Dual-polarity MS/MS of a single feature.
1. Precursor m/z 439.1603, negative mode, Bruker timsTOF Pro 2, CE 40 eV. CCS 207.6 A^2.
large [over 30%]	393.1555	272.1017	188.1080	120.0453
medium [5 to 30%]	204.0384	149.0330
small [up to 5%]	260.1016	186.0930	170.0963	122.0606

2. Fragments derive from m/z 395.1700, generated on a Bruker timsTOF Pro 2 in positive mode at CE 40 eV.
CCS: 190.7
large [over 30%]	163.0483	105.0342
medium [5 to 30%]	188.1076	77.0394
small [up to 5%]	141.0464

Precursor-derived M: 394.1621 from 439.1603 as [M+HCOO]-; 394.1627 from 395.1700 as [M+H]+.
{"formula": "C19H21F3N4O2", "fragments": "from the [M+HCOO]- precursor, 393.1555 C19H20F3N4O2-, 272.1017 C12H13F3N3O-, 188.1080 C12H14NO-, 149.0330 C5H4F3N2-, 120.0453 C7H6NO-", "smiles": "Cn1cc(CNC(=O)C2CCN(C(=O)c3ccccc3)CC2)c(C(F)(F)F)n1"}
